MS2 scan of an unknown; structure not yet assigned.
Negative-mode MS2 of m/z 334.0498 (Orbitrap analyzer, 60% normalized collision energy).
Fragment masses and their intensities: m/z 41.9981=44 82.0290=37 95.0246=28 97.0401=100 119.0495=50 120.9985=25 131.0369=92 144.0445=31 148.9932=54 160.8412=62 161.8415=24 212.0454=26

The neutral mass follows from [M-H]- as 334.0498 + 1.0073 = 335.0571 Da.
With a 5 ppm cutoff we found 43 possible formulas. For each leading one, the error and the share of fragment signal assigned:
C16H10N5O2P -0.4 ppm, 71%
C12H15F2N3O2S2 -0.9 ppm, 80%
C9H14ClN7O3S +1.0 ppm, 85%
C14H13N3O5S -1.5 ppm, 85%
C15H14FN3OS2 +2.5 ppm, 85%
Result: C14H13N3O5S (-1.5 ppm, RDBE 10). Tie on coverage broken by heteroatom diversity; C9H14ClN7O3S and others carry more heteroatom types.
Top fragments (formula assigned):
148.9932 C7H3NOS-, loss of C7H9N2O4
131.0369 C8H5NO-, loss of C6H7N2O4S
119.0495 C8H7O-, loss of C6H5N3O4S
97.0401 C4H5N2O-, loss of C10H7NO4S
41.9981 CNO-, loss of C13H12N2O4S; cyanate
Putative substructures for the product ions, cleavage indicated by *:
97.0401 *Nc1cc(C)on1
Predicted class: Benzothiazines
The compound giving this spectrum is isoxicam, C14H13N3O5S, SMILES Cc1cc(NC(=O)C2=C(O)c3ccccc3S(=O)(=O)N2C)no1.
